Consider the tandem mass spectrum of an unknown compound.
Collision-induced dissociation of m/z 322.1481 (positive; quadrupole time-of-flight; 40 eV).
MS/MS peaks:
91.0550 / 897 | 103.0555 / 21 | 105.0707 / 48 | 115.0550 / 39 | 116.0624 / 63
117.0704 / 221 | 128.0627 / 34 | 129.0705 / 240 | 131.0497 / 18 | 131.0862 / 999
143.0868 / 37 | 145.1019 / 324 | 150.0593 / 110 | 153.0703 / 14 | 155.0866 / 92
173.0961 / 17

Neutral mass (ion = [M+H]+): 322.1481 - 1.0073 = 321.1408 Da.
10 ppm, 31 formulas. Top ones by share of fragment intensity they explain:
C17H21ClFN3 +0.1 ppm, 100%
C15H17F2N5O +2.2 ppm, 100%
C17H23NO3S +3.0 ppm, 100%
C15H20FN5S -4.7 ppm, 100%
C18H16FN5 +5.8 ppm, 100%
NOTE: C17H23NO3S and C18H16FN5 tie on coverage -> reporting C17H23NO3S (+3.0 ppm, RDBE 7)
Identify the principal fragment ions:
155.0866 C12H11+, loss of C5H13NO3S
150.0593 C5H12NO2S+, loss of C12H12O
145.1019 C11H13+, loss of C6H11NO3S
131.0862 C10H11+, loss of C7H13NO3S
129.0705 C10H9+, loss of C7H15NO3S
117.0704 C9H9+, loss of C8H15NO3S
116.0624 C9H8+, loss of C8H16NO3S
105.0707 C8H9+, loss of C9H15NO3S
91.0550 C7H7+, loss of C10H17NO3S; benzyl/tropylium
Q: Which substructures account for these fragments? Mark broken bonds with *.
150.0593 *NC1CCS(=O)(=O)C1C
145.1019 *CC1CC1Cc1ccccc1
131.0862 *C1CC1Cc1ccccc1
129.0705 *C1CC1Cc1ccccc1
Answer: 2-[(1RS,2RS)-2-benzylcyclopropyl]-N-[(2RS&,3RS&)-2-methyl-1,1-dioxo-1lambda6-thiolan-3-yl]acetamide; C17H23NO3S; CC1C(NC(=O)CC2CC2Cc2ccccc2)CCS1(=O)=O
